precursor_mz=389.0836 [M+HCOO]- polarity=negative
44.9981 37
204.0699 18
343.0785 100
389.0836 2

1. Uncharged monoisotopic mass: 344.0864
2. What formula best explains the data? C14H20N2O4S2
3. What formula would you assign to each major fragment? 343.0785 C14H19N2O4S2-, 204.0699 C8H14NO3S-
4. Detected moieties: sulfone; urea; morpholine; thiophene
5. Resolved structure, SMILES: O=C(NCc1cccs1)N1CCOC2(CCS(=O)(=O)CC2)C1
6. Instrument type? Orbitrap ID-X
7. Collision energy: 15% (normalized)
